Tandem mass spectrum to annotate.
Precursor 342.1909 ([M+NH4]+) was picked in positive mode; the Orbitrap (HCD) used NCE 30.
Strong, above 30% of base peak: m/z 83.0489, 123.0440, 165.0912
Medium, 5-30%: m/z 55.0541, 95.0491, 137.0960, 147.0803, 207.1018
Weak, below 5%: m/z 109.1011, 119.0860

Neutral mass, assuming [M+NH4]+: 342.1909 - 18.0338 = 324.1571 Da.
5 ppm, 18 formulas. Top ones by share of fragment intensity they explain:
C11H17FN10O 0.0 ppm, 60%
C17H24O6 -0.7 ppm, 99%
C18H28OS2 -3.3 ppm, 60%
C18H25FO2S +3.5 ppm, 94%
C18H20N4O2 -4.8 ppm, 94%
Discriminating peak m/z 207.1018: C17H24O6 explains as C12H15O3+; C18H20N4O2 has no candidate.
On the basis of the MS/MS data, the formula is C17H24O6 (-0.7 ppm; 6 rings and double bonds).
Main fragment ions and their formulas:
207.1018 C12H15O3+, loss of C5H13NO3
165.0912 C10H13O2+, loss of C7H15NO4
137.0960 C9H13O+, loss of C8H15NO5
123.0440 C7H7O2+, loss of C10H21NO4
95.0491 C6H7O+, loss of C11H21NO5
83.0489 C5H7O+, loss of C12H21NO5
55.0541 C4H7+, loss of C13H21NO6
Which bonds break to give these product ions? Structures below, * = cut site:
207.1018 *CC1=CC(*)C(C(C)C)C(OC(C)=O)C1=O
165.0912 *C1C=C(CO)C(=O)C(*)C1C(C)C
83.0489 *C(=O)C(C)=CC
55.0541 *C(C)=CC
What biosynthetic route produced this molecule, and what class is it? Terpenoids / Sesquiterpenoids
Final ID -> CC=C(C)C(=O)OC1C=C(CO)C(=O)C(OC(C)=O)C1C(C)C | C17H24O6
